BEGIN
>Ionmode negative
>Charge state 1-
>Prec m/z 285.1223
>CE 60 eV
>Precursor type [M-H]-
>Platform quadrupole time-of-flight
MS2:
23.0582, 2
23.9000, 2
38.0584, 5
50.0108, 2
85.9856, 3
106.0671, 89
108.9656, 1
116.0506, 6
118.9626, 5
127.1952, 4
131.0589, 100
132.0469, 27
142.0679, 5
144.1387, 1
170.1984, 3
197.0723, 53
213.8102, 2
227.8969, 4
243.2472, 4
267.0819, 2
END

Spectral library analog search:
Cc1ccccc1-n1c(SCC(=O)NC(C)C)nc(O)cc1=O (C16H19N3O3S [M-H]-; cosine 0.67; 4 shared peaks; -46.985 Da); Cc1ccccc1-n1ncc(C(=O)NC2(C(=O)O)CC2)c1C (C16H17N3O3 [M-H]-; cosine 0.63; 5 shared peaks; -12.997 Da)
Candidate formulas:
C9H23N2O6P (+0.7 ppm), C14H17F3N2O (+1.0 ppm), C14H20F2N2S (-6.8 ppm), C14H23ClN2S (+8.8 ppm), C9H18N8OS (-10.0 ppm); 27 CHNOPSFCl formulas within 10 ppm
Predicted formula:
C14H17F3N2O
Elemental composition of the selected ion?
C14H16F3N2O-
Major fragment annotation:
142.0679 C7H9FNO-, 132.0469 C8H6NO-, 116.0506 C8H6N-
What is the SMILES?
C1CC1c1cc[nH]c1C(=O)NCC1(C(F)(F)F)CCC1
What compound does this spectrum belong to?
3-cyclopropyl-N-{[1-(trifluoromethyl)cyclobutyl]methyl}-1H-pyrrole-2-carboxamide
